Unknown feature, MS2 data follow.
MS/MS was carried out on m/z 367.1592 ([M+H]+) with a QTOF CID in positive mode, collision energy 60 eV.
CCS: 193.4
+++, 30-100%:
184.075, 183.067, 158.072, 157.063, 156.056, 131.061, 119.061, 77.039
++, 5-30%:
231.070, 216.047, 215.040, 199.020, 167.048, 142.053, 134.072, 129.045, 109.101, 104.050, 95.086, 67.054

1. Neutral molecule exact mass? 366.1514
2. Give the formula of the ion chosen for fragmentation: C20H23N4OS+
3. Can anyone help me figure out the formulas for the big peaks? 183.067 C10H7N4+; 77.039 C6H5+; 67.054 C5H7+
4. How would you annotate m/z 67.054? C5H7+
5. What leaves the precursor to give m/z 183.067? C10H16OS
6. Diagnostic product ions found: 77.039 = phenyl
7. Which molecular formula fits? C20H22N4OS
8. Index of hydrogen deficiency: 12
9. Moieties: amide, nitrile, thioether, benzene ring, pyrazole
10. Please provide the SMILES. CSc1nn(-c2ccccc2)c(NC(=O)CC2CC3CCC2C3)c1C#N
11. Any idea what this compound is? 2-{bicyclo[2.2.1]heptan-2-yl}-N-[4-cyano-3-(methylsulfanyl)-1-phenyl-1H-pyrazol-5-yl]acetamide
